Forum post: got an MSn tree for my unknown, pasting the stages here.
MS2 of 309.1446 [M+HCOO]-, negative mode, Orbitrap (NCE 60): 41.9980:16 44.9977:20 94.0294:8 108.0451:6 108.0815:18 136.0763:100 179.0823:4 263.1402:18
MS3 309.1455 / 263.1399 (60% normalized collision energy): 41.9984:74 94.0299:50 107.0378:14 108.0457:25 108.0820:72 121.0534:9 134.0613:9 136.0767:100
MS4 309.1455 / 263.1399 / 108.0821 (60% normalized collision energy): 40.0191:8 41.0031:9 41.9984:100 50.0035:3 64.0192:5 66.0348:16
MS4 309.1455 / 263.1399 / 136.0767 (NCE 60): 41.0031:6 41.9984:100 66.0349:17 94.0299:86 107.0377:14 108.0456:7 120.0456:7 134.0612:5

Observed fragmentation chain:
C15H21N2O5-, minus CH2O2 gives C14H19N2O3-, minus C7H9NO3 gives C7H10N-
C15H21N2O5-, minus CH2O2 gives C14H19N2O3-, minus C6H9NO2 gives C8H10NO-
1. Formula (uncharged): C14H20N2O3
2. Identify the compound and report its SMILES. CC(C)c1cc(C(=O)NC2(C)CCOC2)cc(=O)[nH]1
